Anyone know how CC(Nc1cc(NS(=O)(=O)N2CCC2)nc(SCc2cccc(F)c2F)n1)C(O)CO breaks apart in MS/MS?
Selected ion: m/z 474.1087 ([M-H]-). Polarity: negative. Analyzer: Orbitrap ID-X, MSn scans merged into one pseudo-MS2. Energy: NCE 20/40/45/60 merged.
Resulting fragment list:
41.014 33
41.998 8
63.962 8 O2S-
64.007 24
64.019 26
65.014 35
66.010 26
78.973 24 HNO2S-
79.981 9 H2NO2S-
91.030 100
133.052 21
135.023 36 C3H7N2O2S-
135.068 21
153.067 15
195.088 19
474.107 69 C18H22F2N5O4S2-
